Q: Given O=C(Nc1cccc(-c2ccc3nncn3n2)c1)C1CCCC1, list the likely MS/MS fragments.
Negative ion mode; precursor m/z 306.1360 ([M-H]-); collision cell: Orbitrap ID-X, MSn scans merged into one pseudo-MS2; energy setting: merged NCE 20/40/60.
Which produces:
40.0191,8 50.0035,12 64.0192,11 92.0254,14 117.0459,9 119.0362,100 182.0596,7 208.0514,21 209.0705,11 210.0784,35 213.1032,18 306.1359,75
